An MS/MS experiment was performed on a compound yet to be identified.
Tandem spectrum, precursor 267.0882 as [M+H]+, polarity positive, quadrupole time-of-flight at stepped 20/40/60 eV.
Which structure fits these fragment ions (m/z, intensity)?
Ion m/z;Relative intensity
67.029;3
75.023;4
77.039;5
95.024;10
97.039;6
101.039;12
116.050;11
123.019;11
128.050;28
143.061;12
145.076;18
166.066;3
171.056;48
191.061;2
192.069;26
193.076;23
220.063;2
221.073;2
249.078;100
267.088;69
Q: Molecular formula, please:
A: C14H10N4O2
Q: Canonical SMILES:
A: O=C(Nc1cccc2cccnc12)c1ccc(=O)[nH]n1
